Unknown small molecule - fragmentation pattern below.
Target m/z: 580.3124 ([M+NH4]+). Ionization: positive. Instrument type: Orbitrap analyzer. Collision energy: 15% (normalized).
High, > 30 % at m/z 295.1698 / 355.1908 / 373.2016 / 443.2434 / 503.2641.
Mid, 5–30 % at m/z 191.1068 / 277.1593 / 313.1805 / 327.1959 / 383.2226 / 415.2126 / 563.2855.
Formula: C30H42O10
Smiles: CCCC(=O)OC1C(C)CC2(OC(C)=O)C(=O)C3(C)C4CC(C)(C)C(OC(C)=O)C4C(=O)C3(C)C(OC(C)=O)C12
